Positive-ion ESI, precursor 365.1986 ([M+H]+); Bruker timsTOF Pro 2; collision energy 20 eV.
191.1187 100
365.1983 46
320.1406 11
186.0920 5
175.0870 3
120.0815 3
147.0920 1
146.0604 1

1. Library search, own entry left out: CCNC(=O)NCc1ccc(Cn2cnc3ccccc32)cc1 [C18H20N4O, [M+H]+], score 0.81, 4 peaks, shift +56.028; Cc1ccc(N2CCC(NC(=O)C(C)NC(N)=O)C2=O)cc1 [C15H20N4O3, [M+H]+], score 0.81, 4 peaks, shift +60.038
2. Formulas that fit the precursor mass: C13H28F4N4OS (-1.8 ppm), C21H24N4O2 (+3.8 ppm), C19H34Cl2O2 (-6.2 ppm); 47 CHNOPSFCl formulas within 10 ppm
3. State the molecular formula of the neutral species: C21H24N4O2
4. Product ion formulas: 320.1406 C19H18N3O2+; 191.1187 C11H15N2O+; 175.0870 C10H11N2O+
5. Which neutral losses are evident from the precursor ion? C2H7N (dimethylamine or ethylamine) to 320.1406
6. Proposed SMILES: c1c(C(=O)NCC)ccc(NCc2nc(-c3ccc(CC)cc3)no2)c1C
7. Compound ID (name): N-ethyl-4-({[3-(4-ethylphenyl)-1,2,4-oxadiazol-5-yl]methyl}amino)-3-methylbenzamide
